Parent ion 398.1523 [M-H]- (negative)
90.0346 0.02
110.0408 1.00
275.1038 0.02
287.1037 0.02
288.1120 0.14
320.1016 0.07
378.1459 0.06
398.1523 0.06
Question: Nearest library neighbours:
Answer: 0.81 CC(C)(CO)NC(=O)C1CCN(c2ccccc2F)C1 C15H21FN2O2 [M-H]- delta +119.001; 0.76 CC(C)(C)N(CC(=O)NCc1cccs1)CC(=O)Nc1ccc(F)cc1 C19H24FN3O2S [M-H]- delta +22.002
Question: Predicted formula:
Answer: C22H18FN7
Question: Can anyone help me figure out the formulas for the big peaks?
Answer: 378.1459 C22H16N7-, 288.1120 C16H12N6-, 110.0408 C6H5FN-
Question: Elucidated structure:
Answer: Cc1cccc(-c2[nH]c(CNc3ccccc3F)nc2-c2ccc3ncnn3c2)n1
Question: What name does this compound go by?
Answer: vactosertib
Question: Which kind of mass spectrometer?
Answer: Orbitrap ID-X
Question: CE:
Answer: NCE 45
